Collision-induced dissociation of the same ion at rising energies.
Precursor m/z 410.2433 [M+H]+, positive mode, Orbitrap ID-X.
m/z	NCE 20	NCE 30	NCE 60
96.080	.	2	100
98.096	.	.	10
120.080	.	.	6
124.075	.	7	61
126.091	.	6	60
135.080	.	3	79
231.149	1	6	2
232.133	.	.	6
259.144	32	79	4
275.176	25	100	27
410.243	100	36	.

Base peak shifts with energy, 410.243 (C24H32N3O3+) first, then 96.080 (C6H10N+) at the top of the ramp.
Q: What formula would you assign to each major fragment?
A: 275.176 C16H23N2O2+, 259.144 C15H19N2O2+, 135.080 C9H11O+, 126.091 C7H12NO+, 124.075 C7H10NO+, 96.080 C6H10N+
Q: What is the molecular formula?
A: C24H31N3O3
Q: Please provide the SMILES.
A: COc1ccc(CCNC(=O)C2CCN(CC(=O)Nc3ccc(C)cc3)CC2)cc1
